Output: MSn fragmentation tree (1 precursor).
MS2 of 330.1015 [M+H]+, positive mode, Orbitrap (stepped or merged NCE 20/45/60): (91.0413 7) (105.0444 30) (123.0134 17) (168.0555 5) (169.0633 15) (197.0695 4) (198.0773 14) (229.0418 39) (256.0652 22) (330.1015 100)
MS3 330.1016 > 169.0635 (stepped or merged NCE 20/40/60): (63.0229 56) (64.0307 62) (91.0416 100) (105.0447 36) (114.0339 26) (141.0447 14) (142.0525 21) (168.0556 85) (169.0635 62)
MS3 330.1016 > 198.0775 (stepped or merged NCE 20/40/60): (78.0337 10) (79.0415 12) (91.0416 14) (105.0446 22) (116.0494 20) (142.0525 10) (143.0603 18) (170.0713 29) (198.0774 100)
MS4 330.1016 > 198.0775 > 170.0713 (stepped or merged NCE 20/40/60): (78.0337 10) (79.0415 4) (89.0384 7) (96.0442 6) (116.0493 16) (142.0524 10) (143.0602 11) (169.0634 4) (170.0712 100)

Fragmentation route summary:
C15H16N5O2S+ -(C5H8O2S)-> C10H8N5+ -(N2)-> C10H8N3+
Anyone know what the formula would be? C15H15N5O2S
SMILES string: CCOC(=O)C(C)Sc1ccc2nnc(-c3cccnc3)n2n1
